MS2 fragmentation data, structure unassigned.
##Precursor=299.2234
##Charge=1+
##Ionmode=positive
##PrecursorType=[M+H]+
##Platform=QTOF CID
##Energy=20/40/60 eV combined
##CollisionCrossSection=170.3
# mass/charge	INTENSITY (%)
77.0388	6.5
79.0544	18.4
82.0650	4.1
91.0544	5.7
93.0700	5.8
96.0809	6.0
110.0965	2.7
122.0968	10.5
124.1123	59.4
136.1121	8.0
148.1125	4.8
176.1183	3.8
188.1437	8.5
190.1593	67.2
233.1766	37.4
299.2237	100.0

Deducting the [M+H]+ adduct from the precursor gives 299.2234 - 1.0073 = 298.2161 Da.
6 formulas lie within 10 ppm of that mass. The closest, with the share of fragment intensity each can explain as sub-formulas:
C18H26N4 +1.3 ppm, 100%
C15H27FN4O -2.6 ppm, 80%
C8H24F2N10 +2.6 ppm, 52%
We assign C18H26N4, which fits the MS/MS peaks best (+1.3 ppm; RDBE = 8).
Observed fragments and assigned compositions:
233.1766 C13H21N4+, loss of C5H6
190.1593 C13H20N+, loss of C5H7N3
188.1437 C13H18N+, loss of C5H9N3
136.1121 C9H14N+, loss of C9H13N3
124.1123 C8H14N+, loss of C10H13N3
122.0968 C8H12N+, loss of C10H15N3
79.0544 C6H7+, loss of C12H20N4
Compound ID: N-[1-({bicyclo[2.2.1]hept-5-en-2-yl}methyl)piperidin-4-yl]-N-methylpyridazin-3-amine; molecular formula C18H26N4; SMILES CN(c1cccnn1)C1CCN(CC2CC3C=CC2C3)CC1
